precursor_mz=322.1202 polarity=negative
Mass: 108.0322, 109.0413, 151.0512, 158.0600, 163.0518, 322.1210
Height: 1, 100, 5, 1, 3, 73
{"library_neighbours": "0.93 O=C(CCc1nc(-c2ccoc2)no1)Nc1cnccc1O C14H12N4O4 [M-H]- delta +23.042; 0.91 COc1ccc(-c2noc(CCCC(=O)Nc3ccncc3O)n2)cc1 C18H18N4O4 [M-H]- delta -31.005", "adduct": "[M-H]-", "formula": "C18H17N3O3", "groups": "amide; benzene ring; pyridine", "smiles": "O=C(CCCc1ncc(-c2ccccc2)o1)Nc1cnccc1O", "instrument": "Bruker timsTOF Pro 2", "collision_energy": "20 eV", "ccs": "178.1"}
